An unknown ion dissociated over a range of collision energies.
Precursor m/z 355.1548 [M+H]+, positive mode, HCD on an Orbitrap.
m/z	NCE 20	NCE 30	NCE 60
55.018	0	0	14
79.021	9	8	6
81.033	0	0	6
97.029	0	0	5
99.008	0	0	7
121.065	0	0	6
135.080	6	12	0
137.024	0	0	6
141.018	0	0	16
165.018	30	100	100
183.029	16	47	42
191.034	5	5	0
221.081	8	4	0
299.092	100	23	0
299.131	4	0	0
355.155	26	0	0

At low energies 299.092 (C17H15O5+) dominates the spectrum; 165.018 (C8H5O4+) does so at high energies.
1. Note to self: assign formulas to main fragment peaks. 299.092 C17H15O5+; 165.018 C8H5O4+; 135.080 C9H11O+; 55.018 C3H3O+
2. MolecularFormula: C21H22O5
3. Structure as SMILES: COc1ccc(C2CC(=O)c3c(cc(O)c(CC=C(C)C)c3O)O2)cc1
